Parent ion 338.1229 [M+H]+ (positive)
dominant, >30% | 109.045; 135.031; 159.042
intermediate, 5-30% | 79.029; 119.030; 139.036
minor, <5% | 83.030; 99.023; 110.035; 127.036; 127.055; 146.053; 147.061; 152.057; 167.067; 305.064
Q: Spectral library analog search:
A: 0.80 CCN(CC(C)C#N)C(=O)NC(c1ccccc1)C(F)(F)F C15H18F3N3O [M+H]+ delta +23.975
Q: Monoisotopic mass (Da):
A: 337.1150
Q: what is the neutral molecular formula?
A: C15H14F3N5O
Q: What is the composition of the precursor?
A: C15H15F3N5O+
Q: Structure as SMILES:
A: CC(CNc1nc(=O)c2cn[nH]c2[nH]1)c1ccc(C(F)(F)F)cc1
Q: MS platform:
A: Bruker timsTOF Pro 2
Q: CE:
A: 60 eV
Q: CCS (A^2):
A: 167.5
